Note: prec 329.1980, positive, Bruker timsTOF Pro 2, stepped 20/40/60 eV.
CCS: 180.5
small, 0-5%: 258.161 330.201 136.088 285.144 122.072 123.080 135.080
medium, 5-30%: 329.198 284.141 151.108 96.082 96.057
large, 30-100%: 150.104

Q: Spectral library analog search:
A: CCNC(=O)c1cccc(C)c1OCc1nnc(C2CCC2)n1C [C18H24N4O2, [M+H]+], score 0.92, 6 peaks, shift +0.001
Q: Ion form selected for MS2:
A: [M+H]+
Q: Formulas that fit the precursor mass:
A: C10H26ClFN8O (+1.6 ppm), C18H24N4O2 (+2.4 ppm), C10H28N6O4S (+4.4 ppm), C13H25ClN8 (+5.0 ppm), C15H30F2O3S (+7.2 ppm); 30 CHNOPSFCl formulas within 10 ppm
Q: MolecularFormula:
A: C18H24N4O2
Q: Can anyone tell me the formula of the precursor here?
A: C18H25N4O2+
Q: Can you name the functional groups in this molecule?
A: amide, benzene ring
Q: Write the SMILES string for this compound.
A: CCNC(=O)c1cccc(C)c1OCc1nnc2n1CCCCC2
